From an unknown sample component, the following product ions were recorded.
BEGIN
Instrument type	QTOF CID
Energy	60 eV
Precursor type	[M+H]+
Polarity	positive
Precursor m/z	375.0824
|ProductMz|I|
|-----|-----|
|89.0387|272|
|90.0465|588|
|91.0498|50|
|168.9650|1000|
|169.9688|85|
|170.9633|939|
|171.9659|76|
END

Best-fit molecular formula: C17H19BrN4O. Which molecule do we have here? N-{1-[(3-bromophenyl)methyl]-1H-1,2,4-triazol-3-yl}spiro[2.4]heptane-1-carboxamide. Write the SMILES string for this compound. O=C(Nc1ncn(Cc2cccc(Br)c2)n1)C1CC12CCCC2.
